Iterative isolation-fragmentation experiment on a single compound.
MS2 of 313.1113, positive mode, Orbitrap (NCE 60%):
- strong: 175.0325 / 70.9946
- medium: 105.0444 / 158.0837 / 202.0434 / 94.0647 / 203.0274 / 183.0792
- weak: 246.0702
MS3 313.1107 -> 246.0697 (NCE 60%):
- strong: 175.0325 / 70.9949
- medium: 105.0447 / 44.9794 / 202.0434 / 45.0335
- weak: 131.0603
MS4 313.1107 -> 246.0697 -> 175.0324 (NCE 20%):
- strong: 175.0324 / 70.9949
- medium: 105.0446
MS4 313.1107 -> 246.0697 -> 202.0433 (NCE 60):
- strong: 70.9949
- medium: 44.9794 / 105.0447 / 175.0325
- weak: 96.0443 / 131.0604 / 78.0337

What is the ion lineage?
C16H17N4OS+ -(C4H5N)-> C12H12N3OS+ -(C3H5NO)-> C9H7N2S+
C16H17N4OS+ -(C4H5N)-> C12H12N3OS+ -(C2H4O)-> C10H8N3S+
ADDUCT: [M+H]+
FORMULA: C16H16N4OS
SMILES: O=C(Cc1csc(-c2ccccn2)n1)NCCn1cccc1
